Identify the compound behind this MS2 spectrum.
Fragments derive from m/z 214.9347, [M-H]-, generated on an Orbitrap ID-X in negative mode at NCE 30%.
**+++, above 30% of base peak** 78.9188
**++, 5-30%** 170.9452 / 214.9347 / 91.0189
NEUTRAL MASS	215.9422
DIAGNOSTIC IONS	78.9188 = bromide
FORMULA	C7H5BrO3
RDBE	5
GROUPS	carboxylic acid; phenol; benzene ring; aryl bromide
NAME	4-Bromo-3-hydroxybenzoic acid
SMILES	O=C(O)c1ccc(Br)c(O)c1
